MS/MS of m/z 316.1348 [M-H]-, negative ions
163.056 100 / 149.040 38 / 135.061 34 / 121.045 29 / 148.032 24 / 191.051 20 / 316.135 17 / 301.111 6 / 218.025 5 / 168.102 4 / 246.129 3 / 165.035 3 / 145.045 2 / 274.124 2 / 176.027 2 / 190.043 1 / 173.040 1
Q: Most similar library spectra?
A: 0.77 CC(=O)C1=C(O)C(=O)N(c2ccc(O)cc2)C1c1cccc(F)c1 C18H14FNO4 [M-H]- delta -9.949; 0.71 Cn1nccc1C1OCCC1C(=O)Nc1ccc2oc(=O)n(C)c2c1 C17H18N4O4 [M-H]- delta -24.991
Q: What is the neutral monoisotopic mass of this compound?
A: 317.1427
Q: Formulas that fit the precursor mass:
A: C10H24FN3O5S (0.0 ppm), C21H19NO2 (+1.6 ppm), C18H20FNO3 (-2.0 ppm), C11H25F2N3OS2 (+4.3 ppm); 21 CHNOPSFCl formulas within 5 ppm
Q: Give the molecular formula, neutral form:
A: C18H20FNO3
Q: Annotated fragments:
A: 301.111 C17H16FNO3-; 135.061 C9H8F-; 121.045 C8H6F-
Q: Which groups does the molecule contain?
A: lactam; ketone; benzene ring; aryl fluoride
Q: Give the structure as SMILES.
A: CC(=O)C1=C(O)C(=O)N(C2CCCCC2)C1c1ccc(F)cc1
Q: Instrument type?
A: Orbitrap ID-X
Q: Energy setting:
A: NCE 45%
